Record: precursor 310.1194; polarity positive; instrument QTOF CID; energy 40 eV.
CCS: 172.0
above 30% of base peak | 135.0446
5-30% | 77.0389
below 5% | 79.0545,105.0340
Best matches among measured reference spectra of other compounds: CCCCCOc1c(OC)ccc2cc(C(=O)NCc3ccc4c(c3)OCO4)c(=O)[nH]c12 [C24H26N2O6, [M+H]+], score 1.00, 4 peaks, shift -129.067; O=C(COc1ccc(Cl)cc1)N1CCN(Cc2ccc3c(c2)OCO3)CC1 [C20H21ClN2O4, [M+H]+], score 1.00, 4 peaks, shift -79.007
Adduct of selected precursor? [M+H]+
Neutral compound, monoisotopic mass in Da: 309.1113
Predicted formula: C17H15N3O3
Best-matching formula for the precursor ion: C17H16N3O3+
Exercise: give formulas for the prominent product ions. 135.0446 C8H7O2+, 105.0340 C7H5O+, 79.0545 C6H7+, 77.0389 C6H5+
Can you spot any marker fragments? 135.0446 = methylenedioxybenzyl or methoxybenzoyl; 77.0389 = phenyl
Compound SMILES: N#Cc1cccc(CNC(=O)NCc2ccc3c(c2)OCO3)c1
